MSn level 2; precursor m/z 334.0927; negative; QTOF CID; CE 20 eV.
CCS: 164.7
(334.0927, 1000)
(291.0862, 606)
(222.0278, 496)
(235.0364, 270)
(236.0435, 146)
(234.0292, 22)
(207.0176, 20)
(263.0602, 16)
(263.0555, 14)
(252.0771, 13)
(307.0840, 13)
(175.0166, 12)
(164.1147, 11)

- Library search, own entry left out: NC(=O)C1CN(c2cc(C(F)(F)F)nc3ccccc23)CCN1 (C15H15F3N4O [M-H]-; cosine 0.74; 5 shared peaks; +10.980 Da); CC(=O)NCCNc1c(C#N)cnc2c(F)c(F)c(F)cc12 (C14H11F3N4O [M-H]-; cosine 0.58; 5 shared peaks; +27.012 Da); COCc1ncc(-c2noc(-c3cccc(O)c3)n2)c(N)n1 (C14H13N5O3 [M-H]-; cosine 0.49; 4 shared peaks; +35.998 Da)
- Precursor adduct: [M-H]-
- What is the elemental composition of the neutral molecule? C15H12F3N5O
- Which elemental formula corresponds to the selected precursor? C15H11F3N5O-
- What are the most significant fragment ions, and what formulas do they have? 291.0862 C14H10F3N4-, 236.0435 C11H5F3N3-, 222.0278 C10H3F3N3-
- Can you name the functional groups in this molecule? amide; secondary amine; nitrile; benzene ring; pyridine; piperazine; aryl fluoride
- Please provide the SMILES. c12cc(F)c(F)c(F)c1ncc(C#N)c2N1CCNC(C(N)=O)C1
